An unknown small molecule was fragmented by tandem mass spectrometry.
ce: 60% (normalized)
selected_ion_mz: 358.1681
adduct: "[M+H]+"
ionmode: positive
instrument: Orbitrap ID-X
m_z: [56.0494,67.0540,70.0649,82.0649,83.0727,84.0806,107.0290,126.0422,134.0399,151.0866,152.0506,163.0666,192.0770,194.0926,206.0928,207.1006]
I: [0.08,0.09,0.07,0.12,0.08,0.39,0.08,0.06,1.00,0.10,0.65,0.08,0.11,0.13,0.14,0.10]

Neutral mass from [M+H]+: 358.1681 - 1.0073 = 357.1608 Da.
Accurate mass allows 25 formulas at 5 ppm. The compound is C18H20FN5O2 (+2.0 ppm, 11 rings plus double bonds).
Observed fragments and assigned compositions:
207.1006 C10H13N3O2+, loss of C8H8FN2
206.0928 C10H12N3O2+, loss of C8H9FN2
194.0926 C9H12N3O2+, loss of C9H9FN2
192.0770 C9H10N3O2+, loss of C9H11FN2
134.0399 C8H5FN+, loss of C10H16N4O2
84.0806 C5H10N+, loss of C13H11FN4O2; tetrahydropyridinium (piperidine type)
82.0649 C5H8N+, loss of C13H13FN4O2
What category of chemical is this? Benzenoids > Benzene and substituted derivatives > Benzonitriles
Hit: Trelagliptin, C18H20FN5O2, Cn1c(=O)cc(N2CCCC(N)C2)n(Cc2cc(F)ccc2C#N)c1=O
